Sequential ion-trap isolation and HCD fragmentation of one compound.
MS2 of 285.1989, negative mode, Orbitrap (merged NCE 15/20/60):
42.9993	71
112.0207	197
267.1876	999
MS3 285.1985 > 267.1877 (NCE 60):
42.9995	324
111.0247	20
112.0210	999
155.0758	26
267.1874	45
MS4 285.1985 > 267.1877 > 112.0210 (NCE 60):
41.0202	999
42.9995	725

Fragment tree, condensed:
C13H26BN2O4- -(H2O)-> C13H24BN2O3-
{"adduct": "[M-H]-", "formula": "C13H27BN2O4", "smiles": "NC(CCCCB(O)O)(CCN1CCCCC1)C(=O)O", "name": "Arginase inhibitor 1"}
